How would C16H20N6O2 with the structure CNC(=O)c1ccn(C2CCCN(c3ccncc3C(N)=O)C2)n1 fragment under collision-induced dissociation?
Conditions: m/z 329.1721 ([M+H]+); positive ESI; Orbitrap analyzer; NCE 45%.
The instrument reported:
> 30 %: 176.0817; 187.0864; 204.1129
5–30 %: 150.0659; 159.0551; 169.0759
≤ 5 %: 123.0551; 133.0394; 147.0549; 159.0914; 185.0708; 329.1707
